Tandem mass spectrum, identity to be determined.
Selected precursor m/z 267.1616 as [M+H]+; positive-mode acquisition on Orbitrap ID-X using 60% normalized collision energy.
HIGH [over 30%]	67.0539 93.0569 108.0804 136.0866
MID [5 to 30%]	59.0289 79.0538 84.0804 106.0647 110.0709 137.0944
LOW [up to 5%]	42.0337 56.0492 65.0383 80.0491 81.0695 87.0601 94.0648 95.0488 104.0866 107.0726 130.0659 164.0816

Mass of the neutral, [M+H]+ basis: 267.1616 - 1.0073 = 266.1543 Da
Formula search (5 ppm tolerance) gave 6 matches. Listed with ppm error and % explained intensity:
C13H19FN4O +0.1 ppm, 100%
C13H27FS2 +1.9 ppm, 3%
C15H23ClN2 -2.5 ppm, 68%
C10H20F2N4O2 -4.2 ppm, 38%
C16H18N4 +4.4 ppm, 92%
m/z 59.0289 -> C3H4F+ (from C13H19FN4O); no match within C16H18N4.
Best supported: C13H19FN4O, mass error +0.1 ppm, RDBE 6.
Assign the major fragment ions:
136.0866 C7H10N3+, loss of C6H10FNO
110.0709 C5H8N3+, loss of C8H12FNO
108.0804 C7H10N+, loss of C6H10FN3O
106.0647 C7H8N+, loss of C6H12FN3O
84.0804 C5H10N+, loss of C8H10FN3O
67.0539 C5H7+, loss of C8H13FN4O
59.0289 C3H4F+, loss of C10H16N4O
Spectrum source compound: Cn1nnc2c1CC(C(=O)N1CCCC1CF)CC2, C13H19FN4O.
